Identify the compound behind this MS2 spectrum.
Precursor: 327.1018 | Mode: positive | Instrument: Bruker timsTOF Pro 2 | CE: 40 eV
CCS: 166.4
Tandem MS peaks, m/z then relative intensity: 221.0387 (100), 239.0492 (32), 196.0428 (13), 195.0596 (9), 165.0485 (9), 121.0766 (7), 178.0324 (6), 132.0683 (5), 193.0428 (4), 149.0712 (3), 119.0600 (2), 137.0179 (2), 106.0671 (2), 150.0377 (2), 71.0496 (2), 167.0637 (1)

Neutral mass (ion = [M+H]+): 327.1018 - 1.0073 = 326.0945 Da.
Candidate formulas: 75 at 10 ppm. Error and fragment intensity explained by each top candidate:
C13H16FN4O3P +0.4 ppm, 99%
C15H14N6OS -1.4 ppm, 100%
C12H12F2N6O3 +1.9 ppm, 100%
C14H18N2O5S +2.7 ppm, 100%
Fragments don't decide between C14H18N2O5S and C15H14N6OS here. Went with C14H18N2O5S (+2.7 ppm, RDBE 7).
Here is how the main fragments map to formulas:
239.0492 C10H11N2O3S+, loss of C4H8O2
221.0387 C10H9N2O2S+, loss of C4H10O3
196.0428 C9H10NO2S+, loss of C5H9NO3
195.0596 C9H11N2OS+, loss of C5H8O4
165.0485 C8H9N2S+, loss of C6H10O5
Fragment-to-structure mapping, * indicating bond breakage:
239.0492 *C(=O)N1CCC(c2nc(C(=O)O)cs2)CC1
221.0387 *C(=O)c1csc(C2CCN(C(*)=O)CC2)n1
196.0428 *CCC(CC*)c1nc(C(=O)O)cs1
165.0485 *c1csc(C2CCN(*)CC2)n1
Formula C14H18N2O5S - structure O=C(O)c1csc(C2CCN(C(=O)OC3CCOC3)CC2)n1.
